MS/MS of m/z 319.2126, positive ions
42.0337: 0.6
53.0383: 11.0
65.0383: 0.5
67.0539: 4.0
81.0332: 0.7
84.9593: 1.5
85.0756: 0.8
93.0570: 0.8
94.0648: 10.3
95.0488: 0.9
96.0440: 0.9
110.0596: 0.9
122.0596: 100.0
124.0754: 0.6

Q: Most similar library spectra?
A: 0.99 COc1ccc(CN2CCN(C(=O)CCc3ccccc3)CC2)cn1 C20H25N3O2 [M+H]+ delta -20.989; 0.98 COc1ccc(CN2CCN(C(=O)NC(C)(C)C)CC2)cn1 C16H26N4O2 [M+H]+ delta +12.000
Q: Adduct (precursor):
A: [M+H]+
Q: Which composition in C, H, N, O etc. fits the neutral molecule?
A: C17H26N4O2
Q: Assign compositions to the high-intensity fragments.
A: 122.0596 C7H8NO+, 94.0648 C6H8N+, 67.0539 C5H7+, 53.0383 C4H5+
Q: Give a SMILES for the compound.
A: C1CCCC1NC(=O)N1CCN(Cc2ccc(OC)nc2)CC1
Q: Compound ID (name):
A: N-CYCLOPENTYL-4-[(6-METHOXYPYRIDIN-3-YL)METHYL]PIPERAZINE-1-CARBOXAMIDE
Q: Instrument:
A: Orbitrap ID-X
Q: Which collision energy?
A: 60% (normalized)
